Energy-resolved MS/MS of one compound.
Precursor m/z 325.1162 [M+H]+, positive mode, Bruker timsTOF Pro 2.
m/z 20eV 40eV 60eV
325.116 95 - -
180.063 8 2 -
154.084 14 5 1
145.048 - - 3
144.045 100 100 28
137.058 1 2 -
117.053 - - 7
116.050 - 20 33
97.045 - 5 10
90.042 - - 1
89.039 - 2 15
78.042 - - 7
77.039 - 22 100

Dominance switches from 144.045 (C9H6NO+) to 77.039 (C6H5+) across the collision energy range.
{"formula": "C16H15F3N2O2", "smiles": "O=C(c1cc(-c2ccccc2)no1)N1CCCC(C(F)(F)F)C1"}
